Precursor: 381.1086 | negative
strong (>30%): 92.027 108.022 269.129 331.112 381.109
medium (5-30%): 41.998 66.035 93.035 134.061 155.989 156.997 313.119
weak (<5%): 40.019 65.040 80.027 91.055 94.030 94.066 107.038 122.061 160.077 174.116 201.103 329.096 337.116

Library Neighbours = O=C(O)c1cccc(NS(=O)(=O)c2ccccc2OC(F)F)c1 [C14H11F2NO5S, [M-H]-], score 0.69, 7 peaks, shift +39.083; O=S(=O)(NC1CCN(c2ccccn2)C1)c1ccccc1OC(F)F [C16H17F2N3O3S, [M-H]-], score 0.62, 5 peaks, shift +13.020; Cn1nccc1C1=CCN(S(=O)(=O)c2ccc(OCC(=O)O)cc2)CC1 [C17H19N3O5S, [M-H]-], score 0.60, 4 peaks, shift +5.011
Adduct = [M-H]-
Neutral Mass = 382.1163
Formula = C18H20F2N2O3S
Precursor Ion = C18H19F2N2O3S-
Smiles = CCCN1Cc2cccc(NS(=O)(=O)c3ccccc3OC(F)F)c2C1
Instrument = Orbitrap ID-X, MSn scans merged into one pseudo-MS2
Collision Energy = merged NCE 20/30/40/60
